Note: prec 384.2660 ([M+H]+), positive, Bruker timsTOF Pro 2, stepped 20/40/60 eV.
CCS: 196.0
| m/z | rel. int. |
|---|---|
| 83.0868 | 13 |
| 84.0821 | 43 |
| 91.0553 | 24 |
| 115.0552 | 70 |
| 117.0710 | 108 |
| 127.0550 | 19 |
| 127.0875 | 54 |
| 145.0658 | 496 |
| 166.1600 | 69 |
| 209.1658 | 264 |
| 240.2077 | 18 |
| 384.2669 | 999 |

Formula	C23H33N3O2
Name	3-[1-(1-benzofuran-2-yl)ethyl]-1-(1-cyclohexylpiperidin-4-yl)-3-methylurea
Smiles	C1CCCC(N2CCC(NC(=O)N(C)C(C)c3cc4ccccc4o3)CC2)C1
